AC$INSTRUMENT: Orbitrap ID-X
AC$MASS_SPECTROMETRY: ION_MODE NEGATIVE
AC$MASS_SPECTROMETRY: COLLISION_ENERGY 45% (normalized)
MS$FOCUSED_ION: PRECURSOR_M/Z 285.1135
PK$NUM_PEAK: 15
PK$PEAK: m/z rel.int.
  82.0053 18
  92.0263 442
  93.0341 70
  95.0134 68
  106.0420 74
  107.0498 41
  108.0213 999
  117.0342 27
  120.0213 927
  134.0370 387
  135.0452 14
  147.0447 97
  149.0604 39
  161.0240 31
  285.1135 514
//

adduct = [M-H]-
candidate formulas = C17H18O4 (+0.9 ppm), C12H21F3O2S (-2.3 ppm), C8H12F2N10 (-2.3 ppm), C14H19FO5 (-3.1 ppm), C12H19ClN4O2 (+3.9 ppm); 16 CHNOPSFCl formulas within 5 ppm
formula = C17H18O4
precursor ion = C17H17O4-
fragments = 149.0604 C9H9O2-, 147.0447 C9H7O2-, 134.0370 C8H6O2-, 120.0213 C7H4O2-, 107.0498 C7H7O-, 106.0420 C7H6O-, 93.0341 C6H5O-, 92.0263 C6H4O-
name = Cochinchinenin A
smiles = COc1cccc(OC)c1CCC(=O)c1ccc(O)cc1
